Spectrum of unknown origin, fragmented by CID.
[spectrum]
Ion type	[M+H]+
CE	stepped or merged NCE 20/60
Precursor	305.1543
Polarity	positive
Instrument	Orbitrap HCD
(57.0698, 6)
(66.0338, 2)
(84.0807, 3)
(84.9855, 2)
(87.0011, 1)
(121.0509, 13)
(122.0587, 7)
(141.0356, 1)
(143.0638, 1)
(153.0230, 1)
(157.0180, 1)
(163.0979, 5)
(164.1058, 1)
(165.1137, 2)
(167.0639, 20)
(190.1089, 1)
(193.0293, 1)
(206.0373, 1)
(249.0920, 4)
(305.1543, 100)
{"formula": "C14H20N6S", "smiles": "CC(C)Cc1cc(-c2nn3c(C(C)(C)C)nnc3s2)n[nH]1"}
